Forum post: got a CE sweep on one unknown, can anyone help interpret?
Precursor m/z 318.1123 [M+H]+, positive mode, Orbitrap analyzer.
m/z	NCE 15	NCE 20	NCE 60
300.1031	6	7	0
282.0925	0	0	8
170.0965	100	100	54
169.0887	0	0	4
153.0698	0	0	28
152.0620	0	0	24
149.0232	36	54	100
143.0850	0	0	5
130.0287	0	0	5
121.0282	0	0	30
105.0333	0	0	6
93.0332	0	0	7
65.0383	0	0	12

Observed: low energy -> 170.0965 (C12H12N+) base peak; high energy -> 149.0232 (C8H5O3+) base peak.
Q: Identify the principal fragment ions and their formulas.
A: 170.0965 C12H12N+, 153.0698 C12H9+, 152.0620 C12H8+, 149.0232 C8H5O3+, 121.0282 C7H5O2+
Q: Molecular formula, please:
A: C20H15NO3
Q: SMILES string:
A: O=C(O)c1ccccc1C(=O)Nc1ccc(-c2ccccc2)cc1
Q: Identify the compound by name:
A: Kartogenin
